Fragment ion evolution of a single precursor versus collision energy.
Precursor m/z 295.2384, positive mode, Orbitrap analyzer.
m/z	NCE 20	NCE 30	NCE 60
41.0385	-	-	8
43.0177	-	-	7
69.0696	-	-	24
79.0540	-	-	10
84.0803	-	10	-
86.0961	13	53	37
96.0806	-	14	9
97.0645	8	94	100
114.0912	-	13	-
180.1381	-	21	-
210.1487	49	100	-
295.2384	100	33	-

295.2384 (C17H31N2O2+) dominates at low energy and 97.0645 (C6H9O+) at high energy.
{"adduct": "[M+H]+", "fragments": "210.1487 C12H20NO2+; 180.1381 C11H18NO+; 114.0912 C6H12NO+; 97.0645 C6H9O+; 96.0806 C6H10N+; 86.0961 C5H12N+; 84.0803 C5H10N+; 69.0696 C5H9+", "formula": "C17H30N2O2", "smiles": "CC1(C)CC1C(=O)NCC1(N2CCCCC2)CCOCC1"}
